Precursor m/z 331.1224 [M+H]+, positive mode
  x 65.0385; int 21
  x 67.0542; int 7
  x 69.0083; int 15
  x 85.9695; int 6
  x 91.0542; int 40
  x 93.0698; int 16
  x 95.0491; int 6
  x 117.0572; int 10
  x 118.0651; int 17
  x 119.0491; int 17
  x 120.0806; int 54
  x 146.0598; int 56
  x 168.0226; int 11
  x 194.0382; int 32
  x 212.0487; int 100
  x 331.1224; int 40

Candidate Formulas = C10H17F3N4O5 (+0.1 ppm), C16H18N4O2S (+0.2 ppm), C11H21F3N4S2 (-2.6 ppm), C11H13F3N8O (-4.0 ppm); 33 CHNOPSFCl formulas within 5 ppm
Formula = C16H18N4O2S
Diagnostic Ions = 91.0542 = benzyl/tropylium
Smiles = O=C(Nc1nnc(C2CCOCC2)s1)N1Cc2ccccc2C1
Instrument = Orbitrap ID-X, MSn scans merged into one pseudo-MS2
Collision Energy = stepped or merged NCE 20/30/40/60
